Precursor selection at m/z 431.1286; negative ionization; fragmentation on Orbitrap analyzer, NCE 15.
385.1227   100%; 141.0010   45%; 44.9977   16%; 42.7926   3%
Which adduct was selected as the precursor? [M+HCOO]-. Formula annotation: C20H22N2O4S. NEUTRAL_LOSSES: CH2O2 (formic acid from the adduct) to 385.1227. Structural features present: amide, sulfone, benzene ring. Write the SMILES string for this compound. CN(C)C(=O)c1cccc(C(=O)NC2CC(S(=O)(=O)c3ccccc3)C2)c1.
